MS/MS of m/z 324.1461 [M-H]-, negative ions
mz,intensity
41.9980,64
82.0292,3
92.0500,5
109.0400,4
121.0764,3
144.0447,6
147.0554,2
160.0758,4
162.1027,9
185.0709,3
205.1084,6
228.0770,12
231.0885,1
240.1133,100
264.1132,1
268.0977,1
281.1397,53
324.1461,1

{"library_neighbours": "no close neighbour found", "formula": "C17H19N5O2", "diagnostic_ions": "41.9980 = cyanate", "smiles": "CC1=C(C(=O)Nc2ccccc2)C(c2cn(C)nc2C)NC(=O)N1", "instrument": "Orbitrap ID-X", "collision_energy": "NCE 30%"}
